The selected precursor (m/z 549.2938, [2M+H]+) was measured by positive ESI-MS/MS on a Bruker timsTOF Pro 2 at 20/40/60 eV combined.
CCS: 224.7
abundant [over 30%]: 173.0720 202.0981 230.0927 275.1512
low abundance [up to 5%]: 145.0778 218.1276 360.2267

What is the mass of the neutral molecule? 274.1430
So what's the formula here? C14H18N4O2
What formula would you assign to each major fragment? 275.1512 C14H19N4O2+; 202.0981 C11H12N3O+; 173.0720 C10H9N2O+
Candidate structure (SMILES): O=C(NCC(=O)N(C)C)c1ccc2c(c1)nc(C)n2C
